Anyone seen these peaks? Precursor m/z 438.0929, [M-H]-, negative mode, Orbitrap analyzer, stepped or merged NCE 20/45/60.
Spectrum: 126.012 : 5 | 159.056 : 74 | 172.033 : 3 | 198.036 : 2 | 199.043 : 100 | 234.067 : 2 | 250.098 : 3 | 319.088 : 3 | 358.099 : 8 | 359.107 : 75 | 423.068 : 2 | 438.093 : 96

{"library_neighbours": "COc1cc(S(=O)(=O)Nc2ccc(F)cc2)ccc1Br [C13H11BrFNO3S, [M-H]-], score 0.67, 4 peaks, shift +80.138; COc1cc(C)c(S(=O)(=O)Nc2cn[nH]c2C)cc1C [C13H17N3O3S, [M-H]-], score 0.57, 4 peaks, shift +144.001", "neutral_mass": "439.1002", "candidate_formulas": "C22H18FN3O4S (-0.1 ppm), C16H18ClN7O6 (-1.2 ppm), C30H14FNO2 (-1.5 ppm), C10H18F4N7O6P (+2.2 ppm); 135 CHNOPSFCl formulas within 5 ppm", "formula": "C22H18FN3O4S", "fragments": "159.056 C9H7N2O-", "smiles": "COc1ccc(S(=O)(=O)Nc2ccc(-n3c(C)nc4ccccc4c3=O)cc2)cc1F"}
